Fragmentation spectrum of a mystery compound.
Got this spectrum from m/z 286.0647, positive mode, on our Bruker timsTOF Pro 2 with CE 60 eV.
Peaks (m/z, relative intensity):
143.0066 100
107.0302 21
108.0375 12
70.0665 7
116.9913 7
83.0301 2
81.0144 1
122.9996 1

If [M+H]+ is correct, the neutral compound is 286.0647 - 1.0073 = 285.0574 Da.
Formula: C13H13ClFNO3, +2.2 ppm, RDBE 7 (one of 42 candidates at 10 ppm).
Sub-formulas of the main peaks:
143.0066 C7H5ClF+, loss of C6H9NO3
108.0375 C7H5F+, loss of C6H9ClNO3
107.0302 C7H4F+, loss of C6H10ClNO3
70.0665 C4H8N+, loss of C9H6ClFO3; pyrrolinium (proline/pyrrolidine immonium)
Substructure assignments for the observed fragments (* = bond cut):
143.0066 *Cc1ccc(F)cc1Cl
108.0375 *Cc1ccc(F)cc1*
107.0302 *Cc1ccc(F)cc1*
70.0665 *C1CCCN1*
Note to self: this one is O=C(O)C1CCCN1C(=O)Cc1ccc(F)cc1Cl, C13H13ClFNO3.
